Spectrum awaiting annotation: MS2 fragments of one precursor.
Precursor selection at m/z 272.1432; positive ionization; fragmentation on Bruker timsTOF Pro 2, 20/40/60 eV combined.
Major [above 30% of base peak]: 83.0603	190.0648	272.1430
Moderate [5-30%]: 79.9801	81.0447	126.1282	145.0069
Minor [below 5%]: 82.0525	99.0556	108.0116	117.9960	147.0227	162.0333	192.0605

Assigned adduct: [M+H]+. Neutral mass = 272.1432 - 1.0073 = 271.1359 Da.
Q: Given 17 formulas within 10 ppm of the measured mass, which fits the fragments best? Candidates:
C10H15F2N7 +0.8 ppm, 73%
C12H21N3O2S +1.8 ppm, 100%
C7H16F3N7O -3.4 ppm, 31%
C10H23FNO4P +3.9 ppm, 36%
C12H18FN3O3 +10.0 ppm, 39%
m/z 145.0069 is explained by C12H21N3O2S as C4H5N2O2S+; no subformula of C10H15F2N7 matches it.
C12H21N3O2S (+1.8 ppm, RDBE 4) gives the best fit to the product ions.
Explained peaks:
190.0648 C6H12N3O2S+, loss of C6H10
145.0069 C4H5N2O2S+, loss of C8H17N
126.1282 C8H16N+, loss of C4H6N2O2S
117.9960 C3H4NO2S+, loss of C9H18N2
108.0116 C2H6NO2S+, loss of C10H16N2
83.0603 C4H7N2+, loss of C8H15NO2S
82.0525 C4H6N2+, loss of C8H16NO2S
81.0447 C4H5N2+, loss of C8H17NO2S
Bond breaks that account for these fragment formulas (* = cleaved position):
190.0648 *N(CC)S(=O)(=O)c1cnn(C)c1
145.0069 *S(=O)(=O)c1cnn(C)c1
126.1282 *N(CC)C1CCCCC1
108.0116 *N(CC)S(*)(=O)=O
It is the C12H21N3O2S compound drawn as C(C)N(C1CCCCC1)S(=O)(=O)c1cnn(C)c1.
